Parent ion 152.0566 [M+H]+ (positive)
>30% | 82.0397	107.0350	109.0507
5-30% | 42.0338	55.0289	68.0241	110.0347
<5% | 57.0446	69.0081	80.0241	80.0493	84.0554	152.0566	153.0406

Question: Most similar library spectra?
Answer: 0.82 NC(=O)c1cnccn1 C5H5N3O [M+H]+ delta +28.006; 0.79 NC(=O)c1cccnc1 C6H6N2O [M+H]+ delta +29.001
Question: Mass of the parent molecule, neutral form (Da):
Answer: 151.0494
Question: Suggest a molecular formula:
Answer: C5H5N5O
Question: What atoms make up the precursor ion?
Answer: C5H6N5O+
Question: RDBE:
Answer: 6
Question: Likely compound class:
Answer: Triazines / Triazinones
Question: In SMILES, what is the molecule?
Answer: Nc1nc(=O)n2ccnc2[nH]1
Question: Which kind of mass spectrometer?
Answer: Orbitrap ID-X
Question: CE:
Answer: NCE 60
